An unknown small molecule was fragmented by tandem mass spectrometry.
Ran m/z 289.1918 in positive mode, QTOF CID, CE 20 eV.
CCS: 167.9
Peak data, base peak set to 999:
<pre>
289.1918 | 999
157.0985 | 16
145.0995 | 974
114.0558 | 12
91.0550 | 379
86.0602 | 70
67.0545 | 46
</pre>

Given [M+H]+, one obtains M = 289.1918 - 1.0073 = 288.1845 Da.
Candidate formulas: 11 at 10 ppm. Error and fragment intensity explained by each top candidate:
C14H25FN2O3 -1.4 ppm, 35%
C17H24N2O2 +2.6 ppm, 100%
C10H21FN8O +7.9 ppm, 98%
Result: C17H24N2O2 (+2.6 ppm, RDBE 7). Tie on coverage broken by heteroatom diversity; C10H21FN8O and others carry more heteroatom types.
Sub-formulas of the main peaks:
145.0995 C11H13+, loss of C6H12N2O2
91.0550 C7H7+, loss of C10H18N2O2
86.0602 C4H8NO+, loss of C13H17NO
67.0545 C5H7+, loss of C12H18N2O2
Substructure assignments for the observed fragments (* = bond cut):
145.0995 *CC1(c2ccccc2)CCC1
67.0545 *CC1(*)CCC1
So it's CNC(=O)C1CN(CC2(c3ccccc3)CCC2)CCO1, which fits C17H24N2O2.
Exact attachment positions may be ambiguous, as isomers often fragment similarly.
